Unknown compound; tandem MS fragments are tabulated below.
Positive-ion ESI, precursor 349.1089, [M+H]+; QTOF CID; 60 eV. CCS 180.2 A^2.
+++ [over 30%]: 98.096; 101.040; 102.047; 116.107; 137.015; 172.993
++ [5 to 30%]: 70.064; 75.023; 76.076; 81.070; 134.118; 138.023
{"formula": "C15H22Cl2N2O3", "groups": "alcohol, urea, benzene ring, aryl chloride", "name": "1-[(1R)-1-(2,5-dichlorophenyl)ethyl]-3-(1-hydroxypropan-2-yl)-3-(2-hydroxypropyl)urea", "smiles": "CC(O)CN(C(=O)NC(C)c1cc(Cl)ccc1Cl)C(C)CO"}
